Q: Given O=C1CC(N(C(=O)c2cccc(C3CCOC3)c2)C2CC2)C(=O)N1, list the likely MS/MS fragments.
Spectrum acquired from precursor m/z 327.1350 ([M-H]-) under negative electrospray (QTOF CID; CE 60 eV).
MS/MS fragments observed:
  230.1186|15 "C14H16NO2-"
  214.0876|15 "C13H12NO2-"
  212.1080|26 "C14H14NO-"
  203.1079|6
  201.0774|6
  182.0982|18 "C13H12N-"
  180.0809|27 "C13H10N-"
  172.0757|12 "C11H10NO-"
  147.0817|100 "C10H11O-"
  117.0707|7 "C9H9-"
  98.0238|7 "C4H4NO2-"
  96.0093|37 "C4H2NO2-"
